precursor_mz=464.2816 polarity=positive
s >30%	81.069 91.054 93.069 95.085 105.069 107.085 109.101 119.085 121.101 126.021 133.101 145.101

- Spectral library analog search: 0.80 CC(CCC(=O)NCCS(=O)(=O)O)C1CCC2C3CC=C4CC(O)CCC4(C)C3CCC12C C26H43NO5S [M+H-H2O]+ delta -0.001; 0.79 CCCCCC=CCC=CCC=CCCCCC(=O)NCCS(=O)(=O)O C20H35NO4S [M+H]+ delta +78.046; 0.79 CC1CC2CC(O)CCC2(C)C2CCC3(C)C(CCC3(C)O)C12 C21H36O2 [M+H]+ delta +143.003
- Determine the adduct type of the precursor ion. [M+H-2H2O]+
- Composition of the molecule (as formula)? C26H45NO6S
- Label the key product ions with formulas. 126.021 C2H8NO3S+, 107.085 C8H11+, 105.069 C8H9+, 95.085 C7H11+, 81.069 C6H9+
- Natural-product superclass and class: Terpenoids > Steroids
- Groups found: amide; alcohol; sulfonic acid; steroid-type tetracycle
- Structure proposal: C12C(O)CC3CC(O)CCC3(C)C1CCC1(C)C(C(C)CCC(=O)NCCS(=O)(=O)O)CCC21
- Taxa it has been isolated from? Homo sapiens
- Instrument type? Orbitrap ID-X
- Which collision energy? 60% (normalized)
